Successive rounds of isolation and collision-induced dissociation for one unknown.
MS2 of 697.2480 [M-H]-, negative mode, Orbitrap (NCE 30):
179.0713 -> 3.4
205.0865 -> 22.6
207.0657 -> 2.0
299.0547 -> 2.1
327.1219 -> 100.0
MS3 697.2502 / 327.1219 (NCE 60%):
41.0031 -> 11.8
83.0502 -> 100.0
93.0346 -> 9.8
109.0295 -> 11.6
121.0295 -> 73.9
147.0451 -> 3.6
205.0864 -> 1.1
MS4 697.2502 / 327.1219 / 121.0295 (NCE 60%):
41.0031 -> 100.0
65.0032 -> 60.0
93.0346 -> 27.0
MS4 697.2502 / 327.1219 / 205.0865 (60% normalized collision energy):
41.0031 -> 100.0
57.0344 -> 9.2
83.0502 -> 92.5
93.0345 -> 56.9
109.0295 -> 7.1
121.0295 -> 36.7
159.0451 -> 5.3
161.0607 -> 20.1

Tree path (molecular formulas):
C36H41O14-, minus C17H22O9 gives C19H19O5-, minus C12H14O3 gives C7H5O2-
C36H41O14-, minus C17H22O9 gives C19H19O5-, minus C7H6O2 gives C12H13O3-
Question: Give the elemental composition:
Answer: C36H42O14
Question: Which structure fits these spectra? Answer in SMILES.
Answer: COc1ccc(C=CC(=O)OCC2OC(OC(CCc3ccc(O)c(O)c3)CC(=O)CCc3ccc(O)c(O)c3)C(O)C(O)C2O)cc1OC
